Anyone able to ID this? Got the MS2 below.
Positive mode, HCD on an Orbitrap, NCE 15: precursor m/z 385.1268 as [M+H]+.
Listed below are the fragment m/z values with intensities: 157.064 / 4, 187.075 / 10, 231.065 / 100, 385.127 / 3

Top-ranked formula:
C21H20O7
What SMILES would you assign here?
COc1cc(C2c3cc4c(cc3CC3COC(=O)C32)OCO4)cc(OC)c1O
Identified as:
4'-Demethyldeoxypodophyllotoxin
